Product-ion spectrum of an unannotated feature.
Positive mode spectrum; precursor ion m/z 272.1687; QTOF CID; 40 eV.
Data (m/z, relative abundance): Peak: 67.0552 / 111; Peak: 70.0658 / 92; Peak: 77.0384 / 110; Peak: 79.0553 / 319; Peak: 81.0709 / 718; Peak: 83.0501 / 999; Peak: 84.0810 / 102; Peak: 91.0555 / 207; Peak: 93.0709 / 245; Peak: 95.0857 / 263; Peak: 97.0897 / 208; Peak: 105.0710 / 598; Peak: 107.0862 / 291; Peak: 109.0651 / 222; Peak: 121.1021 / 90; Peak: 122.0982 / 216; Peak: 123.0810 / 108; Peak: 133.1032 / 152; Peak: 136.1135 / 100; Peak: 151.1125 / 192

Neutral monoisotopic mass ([M+H]+): 272.1687 - 1.0073 = 271.1614 Da
Candidate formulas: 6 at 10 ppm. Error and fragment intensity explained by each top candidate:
C9H20F3N5O -2.1 ppm, 45%
C12H19F2N5 +2.1 ppm, 81%
C14H25NO2S +3.0 ppm, 100%
C11H23F2NO4 +7.0 ppm, 34%
C7H22FN7OS +8.7 ppm, 55%
m/z 83.0501 -> C5H7O+ (from C14H25NO2S); no match within C12H19F2N5.
Formula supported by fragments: C14H25NO2S, +3.0 ppm, RDBE 3.
Here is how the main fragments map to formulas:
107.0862 C8H11+, loss of C6H15NO2S
105.0710 C8H9+, loss of C6H17NO2S
83.0501 C5H7O+, loss of C9H19NOS
81.0709 C6H9+, loss of C8H17NO2S
79.0553 C6H7+, loss of C8H19NO2S
Correct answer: CC(CNC1C2CCOC2C12CCCC2)S(C)=O with formula C14H25NO2S
Why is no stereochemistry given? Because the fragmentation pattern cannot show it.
